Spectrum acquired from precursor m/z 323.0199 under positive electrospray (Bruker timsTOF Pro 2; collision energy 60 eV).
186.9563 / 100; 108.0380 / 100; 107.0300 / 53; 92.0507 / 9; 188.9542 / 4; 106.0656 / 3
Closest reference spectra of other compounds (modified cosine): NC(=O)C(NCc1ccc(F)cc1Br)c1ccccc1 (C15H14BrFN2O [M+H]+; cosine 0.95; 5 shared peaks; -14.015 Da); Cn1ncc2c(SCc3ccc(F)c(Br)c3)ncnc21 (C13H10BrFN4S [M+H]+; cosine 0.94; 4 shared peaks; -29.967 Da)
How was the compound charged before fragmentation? [M+H]+
Q: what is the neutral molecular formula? C14H12BrFN2O
Report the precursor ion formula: C14H13BrFN2O+
Write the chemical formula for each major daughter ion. 186.9563 C7H5BrF+, 108.0380 C7H5F+, 107.0300 C7H4F+, 106.0656 C7H8N+
Structural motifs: amide, aniline nitrogen, benzene ring, aryl fluoride, aryl bromide
Predicted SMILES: C(N)(=O)c1cccc(NCc2c(F)cccc2Br)c1
